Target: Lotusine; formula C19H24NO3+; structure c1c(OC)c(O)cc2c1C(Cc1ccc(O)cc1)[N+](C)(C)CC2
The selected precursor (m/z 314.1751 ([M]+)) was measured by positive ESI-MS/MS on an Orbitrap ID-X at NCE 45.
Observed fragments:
314.1751 | 3%,
269.1171 | 3%,
237.0908 | 6%,
209.0957 | 3%,
175.0751 | 6%,
145.0643 | 3%,
143.0487 | 4%,
137.0593 | 4%,
121.0644 | 5%,
107.0487 | 32%,
58.0648 | 100%
